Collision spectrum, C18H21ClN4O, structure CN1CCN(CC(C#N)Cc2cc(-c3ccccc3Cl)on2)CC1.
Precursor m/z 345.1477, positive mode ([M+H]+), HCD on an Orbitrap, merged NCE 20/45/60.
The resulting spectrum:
Abundant at m/z 70.0648, 113.1070, 345.1475.
Less abundant at m/z 98.0835, 182.0838, 245.0476.
Low abundance at m/z 42.0337, 138.9942.
